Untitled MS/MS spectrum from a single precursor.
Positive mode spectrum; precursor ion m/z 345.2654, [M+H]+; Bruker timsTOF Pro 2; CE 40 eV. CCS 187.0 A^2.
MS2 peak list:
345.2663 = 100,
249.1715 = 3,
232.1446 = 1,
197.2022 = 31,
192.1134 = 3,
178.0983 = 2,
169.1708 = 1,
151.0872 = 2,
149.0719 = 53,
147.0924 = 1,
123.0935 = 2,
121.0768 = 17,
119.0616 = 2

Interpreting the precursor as [M+H]+ gives M = 345.2654 - 1.0073, i.e. 344.2581 Da.
Candidates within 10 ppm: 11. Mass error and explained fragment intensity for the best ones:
C20H32N4O +1.5 ppm, 98%
C17H33FN4O2 -1.8 ppm, 30%
C18H37N2O2P -3.3 ppm, 29%
C19H37ClN2O -3.8 ppm, 27%
C13H29FN10 +6.0 ppm, 47%
The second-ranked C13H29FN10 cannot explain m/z 149.0719, whereas C20H32N4O assigns it as C8H9N2O+.
Most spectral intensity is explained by C20H32N4O; it sits at +1.5 ppm with RDBE 7.
MS2 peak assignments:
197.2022 C12H25N2+, loss of C8H8N2O
192.1134 C10H14N3O+, loss of C10H19N
149.0719 C8H9N2O+, loss of C12H24N2
121.0768 C7H9N2+, loss of C13H24N2O
Proposed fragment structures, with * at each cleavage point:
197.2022 *N1CCCN(CC2CCCCC2)CC1
149.0719 *C(=O)C1CCCc2nccn21
121.0768 *C1CCCc2nccn21
Pretty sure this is O=C(C1CCCc2nccn21)N1CCCN(CC2CCCCC2)CC1 - formula checks out as C20H32N4O.
